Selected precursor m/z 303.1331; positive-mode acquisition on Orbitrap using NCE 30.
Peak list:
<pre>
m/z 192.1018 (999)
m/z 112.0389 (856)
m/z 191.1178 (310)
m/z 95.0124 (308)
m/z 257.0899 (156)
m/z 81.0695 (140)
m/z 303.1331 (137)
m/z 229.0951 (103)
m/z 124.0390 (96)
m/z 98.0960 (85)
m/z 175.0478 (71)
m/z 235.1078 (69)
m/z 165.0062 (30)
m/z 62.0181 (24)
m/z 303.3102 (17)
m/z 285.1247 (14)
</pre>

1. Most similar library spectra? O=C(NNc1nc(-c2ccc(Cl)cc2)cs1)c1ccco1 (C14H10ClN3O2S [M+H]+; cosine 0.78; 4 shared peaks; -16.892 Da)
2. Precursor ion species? [M+H]+
3. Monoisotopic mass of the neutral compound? 302.1267
4. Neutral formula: C16H18N2O4
5. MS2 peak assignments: 235.1078 C12H15N2O3+, 192.1018 C11H14NO2+, 191.1178 C11H15N2O+, 124.0390 C6H6NO2+, 112.0389 C5H6NO2+, 98.0960 C6H12N+, 95.0124 C5H3O2+, 81.0695 C6H9+
6. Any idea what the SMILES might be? O=C(NC1CCCCC1NC(=O)c1ccco1)c1ccco1
